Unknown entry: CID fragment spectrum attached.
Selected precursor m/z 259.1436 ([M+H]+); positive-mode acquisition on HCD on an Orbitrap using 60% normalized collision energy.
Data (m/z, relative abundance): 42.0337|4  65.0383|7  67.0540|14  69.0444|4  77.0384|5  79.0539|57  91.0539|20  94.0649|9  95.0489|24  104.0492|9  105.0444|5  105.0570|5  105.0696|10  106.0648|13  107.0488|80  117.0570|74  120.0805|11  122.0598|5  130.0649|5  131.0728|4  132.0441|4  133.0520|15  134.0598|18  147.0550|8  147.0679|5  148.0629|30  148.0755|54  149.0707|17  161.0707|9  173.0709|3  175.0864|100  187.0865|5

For [M+H]+ the neutral molecule weighs 259.1436 - 1.0073 = 258.1363.
A 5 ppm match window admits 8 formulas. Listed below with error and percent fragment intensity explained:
C15H18N2O2 -2.0 ppm, 100%
C6H20FN6O2P -2.4 ppm, 60%
C8H15FN8O +4.0 ppm, 96%
The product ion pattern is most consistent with C15H18N2O2 (mass error -2.0 ppm, RDBE 8).
Assigned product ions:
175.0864 C10H11N2O+, loss of C5H8O
148.0629 C8H8N2O+, loss of C7H11O
134.0598 C8H8NO+, loss of C7H11NO
107.0488 C7H7O+, loss of C8H12N2O
95.0489 C6H7O+, loss of C9H12N2O
91.0539 C7H7+, loss of C8H12N2O2
79.0539 C6H7+, loss of C9H12N2O2
Portions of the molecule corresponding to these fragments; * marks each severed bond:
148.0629 *N(*)c1nc2cccc(C)c2o1
134.0598 *c1nc2cccc(C)c2o1
What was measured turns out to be Cc1cccc2nc(N3CCOCC4(CC4)C3)oc12, i.e. C15H18N2O2.
